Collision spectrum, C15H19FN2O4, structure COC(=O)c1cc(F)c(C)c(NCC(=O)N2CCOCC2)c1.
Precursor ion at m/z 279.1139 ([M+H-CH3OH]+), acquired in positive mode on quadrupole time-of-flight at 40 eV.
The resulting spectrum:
**Intense** 164.051 [C9H7FNO+]
**Moderate** 100.076 [C5H10NO+],109.045 [C7H6F+],134.040 [C8H5FN+],136.056 [C8H7FN+],137.040 [C8H6FO+],166.066 [C9H9FNO+]
**Faint** 83.029,88.075 [C4H10NO+],116.051,138.071 [C8H9FN+]
